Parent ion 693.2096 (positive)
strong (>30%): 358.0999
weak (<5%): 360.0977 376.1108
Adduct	[2M+Na]+
Formula	C16H18FN3O2S
Instrument	Bruker timsTOF Pro 2
Collision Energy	20 eV
Ccs	262.8
